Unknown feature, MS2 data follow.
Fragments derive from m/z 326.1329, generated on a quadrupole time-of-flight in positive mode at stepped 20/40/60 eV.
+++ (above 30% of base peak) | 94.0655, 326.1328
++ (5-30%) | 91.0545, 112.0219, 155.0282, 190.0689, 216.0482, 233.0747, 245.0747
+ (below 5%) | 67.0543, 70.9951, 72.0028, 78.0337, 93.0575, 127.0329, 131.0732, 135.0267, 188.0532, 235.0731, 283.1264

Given [M+H]+, one obtains M = 326.1329 - 1.0073 = 325.1256 Da.
The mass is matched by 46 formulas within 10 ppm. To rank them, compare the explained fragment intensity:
C18H19N3OS +2.3 ppm, 99%
C8H17F2N9OS +3.5 ppm, 99%
C15H20FN3O2S -1.2 ppm, 98%
C10H21ClFN7S +1.4 ppm, 97%
Tie-break: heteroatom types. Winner C18H19N3OS (+2.3 ppm, RDBE 11); runner-up C8H17F2N9OS needs more element kinds.
Breaking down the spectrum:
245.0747 C13H13N2OS+, loss of C5H7N
233.0747 C12H13N2OS+, loss of C6H7N
216.0482 C12H10NOS+, loss of C6H10N2
190.0689 C11H12NS+, loss of C7H8N2O
155.0282 C6H7N2OS+, loss of C12H13N
112.0219 C5H6NS+, loss of C13H14N2O
94.0655 C6H8N+, loss of C12H12N2OS
93.0575 C6H7N+, loss of C12H13N2OS
91.0545 C7H7+, loss of C11H13N3OS; benzyl/tropylium
Bond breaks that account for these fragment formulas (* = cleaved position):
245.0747 *CNC(=O)c1sc(Cc2ccccc2)nc1C
233.0747 *NC(=O)c1sc(Cc2ccccc2)nc1C
216.0482 *C(=O)c1sc(Cc2ccccc2)nc1C
190.0689 *c1sc(Cc2ccccc2)nc1C
Taken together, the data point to 2-benzyl-4-methyl-N-[(1-methyl-1H-pyrrol-3-yl)methyl]-1,3-thiazole-5-carboxamide (C18H19N3OS; Cc1nc(Cc2ccccc2)sc1C(=O)NCc1ccn(C)c1).
